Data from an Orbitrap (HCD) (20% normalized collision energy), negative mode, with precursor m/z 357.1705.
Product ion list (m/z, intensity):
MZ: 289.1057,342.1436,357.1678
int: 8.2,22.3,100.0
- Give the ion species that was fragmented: [M-H]-
- Neutral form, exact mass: 358.1780
- Candidate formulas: C21H26O5 (-0.7 ppm), C16H27ClN4O3 (+1.7 ppm), C16H29F3O3S (-3.3 ppm), C12H25F3N6OS (+4.2 ppm); 29 CHNOPSFCl formulas within 5 ppm
- Formula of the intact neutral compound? C21H26O5
- State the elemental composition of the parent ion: C21H25O5-
- Please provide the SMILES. COc1c2cc(c(O)c1OC)-c1cc(ccc1O)CCC(O)CCCC2
